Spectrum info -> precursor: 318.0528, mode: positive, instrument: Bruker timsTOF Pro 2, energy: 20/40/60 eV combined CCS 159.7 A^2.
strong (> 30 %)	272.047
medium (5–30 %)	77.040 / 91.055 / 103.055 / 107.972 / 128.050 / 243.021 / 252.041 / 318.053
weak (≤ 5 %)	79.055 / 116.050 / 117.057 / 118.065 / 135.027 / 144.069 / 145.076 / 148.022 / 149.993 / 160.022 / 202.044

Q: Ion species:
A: [M+H]+
Q: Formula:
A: C12H10F3N3O2S
Q: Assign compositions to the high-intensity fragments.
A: 272.047 C11H9F3N3S+; 128.050 C9H6N+; 118.065 C8H8N+
Q: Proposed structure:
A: O=C(O)C(Cc1ccccc1)Nc1nc(C(F)(F)F)ns1
